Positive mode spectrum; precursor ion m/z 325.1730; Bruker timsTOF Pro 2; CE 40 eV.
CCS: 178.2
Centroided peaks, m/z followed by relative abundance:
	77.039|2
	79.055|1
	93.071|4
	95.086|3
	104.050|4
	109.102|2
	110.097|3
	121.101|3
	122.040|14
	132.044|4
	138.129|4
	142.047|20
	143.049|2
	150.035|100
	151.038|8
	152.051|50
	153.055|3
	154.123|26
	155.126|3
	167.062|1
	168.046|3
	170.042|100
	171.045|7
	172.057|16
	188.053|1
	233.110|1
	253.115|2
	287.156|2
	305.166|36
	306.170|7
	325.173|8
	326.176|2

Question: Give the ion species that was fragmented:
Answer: [M+H]+
Question: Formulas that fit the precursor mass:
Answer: C17H22F2N2O2 (+2.4 ppm), C10H25N6O4P (-5.4 ppm), C20H21FN2O (+6.0 ppm), C14H26F2N2O2S (-8.0 ppm); 32 CHNOPSFCl formulas within 10 ppm
Question: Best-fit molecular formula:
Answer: C17H22F2N2O2
Question: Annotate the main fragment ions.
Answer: 170.042 C8H6F2NO+, 152.051 C8H7FNO+, 150.035 C8H5FNO+
Question: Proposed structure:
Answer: C1CCN(C(=O)c2ccc(C(C)(F)F)nc2)CC12CCOCC2
